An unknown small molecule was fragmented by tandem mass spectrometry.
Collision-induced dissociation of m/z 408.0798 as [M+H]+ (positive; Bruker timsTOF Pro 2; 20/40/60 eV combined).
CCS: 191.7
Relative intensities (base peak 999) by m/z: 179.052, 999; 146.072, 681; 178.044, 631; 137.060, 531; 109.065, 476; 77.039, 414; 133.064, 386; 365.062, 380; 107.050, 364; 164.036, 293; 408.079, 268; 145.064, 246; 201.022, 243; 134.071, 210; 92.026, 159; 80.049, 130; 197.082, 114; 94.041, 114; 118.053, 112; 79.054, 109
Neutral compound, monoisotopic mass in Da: 407.0722. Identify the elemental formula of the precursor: C16H18N5O4S2+. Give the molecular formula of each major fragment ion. 137.060 C8H9O2+; 109.065 C7H9O+; 107.050 C7H7O+; 79.054 C6H7+; 77.039 C6H5+. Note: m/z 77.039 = C6H5+. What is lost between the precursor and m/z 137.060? C8H9N5O2S2. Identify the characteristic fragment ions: 77.039 = phenyl. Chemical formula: C16H17N5O4S2. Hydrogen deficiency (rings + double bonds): 11. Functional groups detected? methoxy, aniline nitrogen, sulfonamide, thioether, benzene ring. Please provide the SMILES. COc1ccc(OC)c(S(=O)(=O)Nc2cccc(-n3nnnc3SC)c2)c1.
